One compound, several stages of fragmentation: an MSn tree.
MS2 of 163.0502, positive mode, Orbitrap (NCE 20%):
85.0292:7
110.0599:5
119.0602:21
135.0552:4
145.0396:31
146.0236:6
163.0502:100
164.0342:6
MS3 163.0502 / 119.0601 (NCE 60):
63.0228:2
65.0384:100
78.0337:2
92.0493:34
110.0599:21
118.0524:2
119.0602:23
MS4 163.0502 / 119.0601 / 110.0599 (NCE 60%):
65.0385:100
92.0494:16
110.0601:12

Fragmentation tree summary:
C8H7N2O2+, minus CO2 gives C7H7N2+
- Precursor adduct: [M+H]+
- Provide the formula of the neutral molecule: C8H6N2O2
- Canonical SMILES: O=C(O)c1cnn2ccccc12
